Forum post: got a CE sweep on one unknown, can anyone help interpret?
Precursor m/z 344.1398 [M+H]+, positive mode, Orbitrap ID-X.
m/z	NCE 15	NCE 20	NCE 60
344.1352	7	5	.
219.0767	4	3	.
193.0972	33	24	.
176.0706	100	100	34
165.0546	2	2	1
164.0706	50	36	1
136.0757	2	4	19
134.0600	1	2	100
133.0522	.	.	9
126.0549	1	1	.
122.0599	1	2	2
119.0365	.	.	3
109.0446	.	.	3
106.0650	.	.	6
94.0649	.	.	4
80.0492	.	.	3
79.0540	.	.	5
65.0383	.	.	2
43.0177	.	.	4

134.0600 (C8H8NO+) becomes the base peak at high energy, while 176.0706 (C10H10NO2+) holds that role at low energy.
Identify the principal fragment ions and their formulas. 193.0972 C10H13N2O2+, 176.0706 C10H10NO2+, 164.0706 C9H10NO2+, 136.0757 C8H10NO+, 134.0600 C8H8NO+. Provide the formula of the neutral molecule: C18H18FN3O3. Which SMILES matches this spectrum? N(Cc1ccc(F)cc1)C(=O)NCc1ccc(-c2c(C)noc2C)o1.
